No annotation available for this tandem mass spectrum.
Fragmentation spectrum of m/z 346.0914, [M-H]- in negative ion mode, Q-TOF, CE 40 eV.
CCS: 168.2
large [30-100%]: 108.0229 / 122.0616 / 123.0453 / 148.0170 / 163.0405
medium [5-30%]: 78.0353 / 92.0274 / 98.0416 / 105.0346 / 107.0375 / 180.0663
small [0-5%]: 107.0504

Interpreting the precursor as [M-H]- gives M = 346.0914 + 1.0073, i.e. 347.0987 Da.
84 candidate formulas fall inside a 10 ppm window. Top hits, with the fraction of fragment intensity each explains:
C8H16F3N7O3S -0.2 ppm, 100%
C10H14FN7O6 -0.8 ppm, 100%
C18H18FNO3S -1.3 ppm, 100%
C15H16F3NO5 +1.8 ppm, 100%
While C15H16F3NO5 and C10H14FN7O6 explain an equal share of the peaks, the assignment goes to C15H16F3NO5 (+1.8 ppm, RDBE 7).
The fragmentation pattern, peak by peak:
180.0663 C9H10NO3-, loss of C6H5F3O2
163.0405 C9H7O3-, loss of C6H8F3NO2
123.0453 C7H7O2-, loss of C8H8F3NO3
122.0616 C7H8NO-, loss of C8H7F3O4
105.0346 C7H5O-, loss of C8H10F3NO4
So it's COc1cccc(OCC(=O)N2CCC(C(=O)O)(C(F)(F)F)C2)c1, which fits C15H16F3NO5.
